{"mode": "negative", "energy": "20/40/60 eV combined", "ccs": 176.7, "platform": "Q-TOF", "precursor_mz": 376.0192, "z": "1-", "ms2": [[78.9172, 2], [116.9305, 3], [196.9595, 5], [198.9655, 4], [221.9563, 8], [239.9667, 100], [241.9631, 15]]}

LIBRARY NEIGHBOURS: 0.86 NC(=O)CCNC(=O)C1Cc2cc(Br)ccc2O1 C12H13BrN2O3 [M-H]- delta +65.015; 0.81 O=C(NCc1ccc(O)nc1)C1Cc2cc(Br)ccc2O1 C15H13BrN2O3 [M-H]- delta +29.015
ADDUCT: [M-H]-
NEUTRAL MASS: 377.0263
FORMULA: C17H16BrNO4
FRAGMENTS: 239.9667 C9H7BrNO2-; 221.9563 C9H5BrNO-; 198.9655 C7H6BrNO-; 196.9595 C8H6BrO-
SMILES: COc1cc(CNC(=O)C2Cc3cc(Br)ccc3O2)ccc1O
